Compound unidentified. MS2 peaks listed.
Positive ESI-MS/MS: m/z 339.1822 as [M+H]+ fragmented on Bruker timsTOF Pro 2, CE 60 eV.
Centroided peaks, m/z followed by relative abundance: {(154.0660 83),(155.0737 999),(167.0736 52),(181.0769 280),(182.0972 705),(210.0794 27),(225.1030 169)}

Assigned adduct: [M+H]+. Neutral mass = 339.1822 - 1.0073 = 338.1749 Da.
Got 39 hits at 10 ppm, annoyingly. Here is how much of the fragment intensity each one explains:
C10H24FN8O2P +1.6 ppm, 97%
C19H22N4O2 +1.9 ppm, 100%
C12H19FN10O +6.5 ppm, 88%
C15H18N10 +9.9 ppm, 92%
C24H22N2 -10.0 ppm, 92%
Top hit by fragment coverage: C19H22N4O2 [+1.9 ppm, RDBE 11]
So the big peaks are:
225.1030 C14H13N2O+, loss of C5H10N2O
182.0972 C13H12N+, loss of C6H11N3O2
181.0769 C12H9N2+, loss of C7H14N2O2
167.0736 C12H9N+, loss of C7H14N3O2
155.0737 C11H9N+, loss of C8H14N3O2
154.0660 C11H8N+, loss of C8H15N3O2
Here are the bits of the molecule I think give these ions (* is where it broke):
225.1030 *C(=O)NC(C)c1ccc(-c2ccncc2)cc1
182.0972 *C(C)c1ccc(-c2ccncc2)cc1
181.0769 *NC(*)c1ccc(-c2ccncc2)cc1
167.0736 *C(*)c1ccc(-c2ccncc2)cc1
Taken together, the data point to CC(=O)NC1CN(C(=O)NC(C)c2ccc(-c3ccncc3)cc2)C1 (C19H22N4O2).
